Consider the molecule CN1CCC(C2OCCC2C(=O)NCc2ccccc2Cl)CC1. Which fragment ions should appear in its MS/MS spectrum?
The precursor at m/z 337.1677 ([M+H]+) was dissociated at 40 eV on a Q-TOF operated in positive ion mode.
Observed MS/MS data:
mz,intensity,formula
125.0160,100,C7H6Cl+
196.1339,42,C11H18NO2+
337.1688,32,C18H26ClN2O2+
294.1264,23,C16H21ClNO2+
168.1390,20,C10H18NO+
178.1234,18,C11H16NO+
276.1152,15,C16H19ClNO+
110.0977,11,C7H12N+
142.0426,10,C7H9ClN+
170.1556,10,C10H20NO+
135.0814,7,C9H11O+
150.1284,6,C10H16N+
Ion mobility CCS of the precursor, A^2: 177.4
